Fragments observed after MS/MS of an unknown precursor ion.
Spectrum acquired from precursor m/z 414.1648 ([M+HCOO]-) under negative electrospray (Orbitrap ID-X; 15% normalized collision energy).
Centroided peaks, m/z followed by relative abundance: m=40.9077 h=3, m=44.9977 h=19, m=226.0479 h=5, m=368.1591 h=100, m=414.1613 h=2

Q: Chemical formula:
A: C18H22F3N3O2
Q: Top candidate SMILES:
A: O=C(CCC1CCNC1)NC1CC(=O)N(c2cccc(C(F)(F)F)c2)C1
